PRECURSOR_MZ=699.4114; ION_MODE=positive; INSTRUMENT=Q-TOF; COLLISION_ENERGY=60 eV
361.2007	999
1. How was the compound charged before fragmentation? [2M+Na]+
2. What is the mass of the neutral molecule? 338.2107
3. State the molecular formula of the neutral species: C20H26N4O
4. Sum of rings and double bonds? 10
